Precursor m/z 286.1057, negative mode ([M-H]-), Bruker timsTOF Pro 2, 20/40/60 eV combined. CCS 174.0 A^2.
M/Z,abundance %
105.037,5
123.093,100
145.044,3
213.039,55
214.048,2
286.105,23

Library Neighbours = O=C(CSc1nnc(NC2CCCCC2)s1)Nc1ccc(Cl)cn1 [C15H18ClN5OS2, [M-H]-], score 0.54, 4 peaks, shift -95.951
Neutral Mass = 287.1126
Candidate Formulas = C14H16F3NO2 (-1.2 ppm), C12H21N3OS2 (+1.3 ppm), C9H22FN3O2S2 (-2.7 ppm), C13H22NO2PS (+7.3 ppm), C14H19F2NOS (-8.9 ppm); 30 CHNOPSFCl formulas within 10 ppm
Formula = C12H21N3OS2
Fragments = 105.037 C4H9OS-
Rdbe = 4
Smiles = CC(C)(O)CSc1nnc(NC2CCCCC2)s1
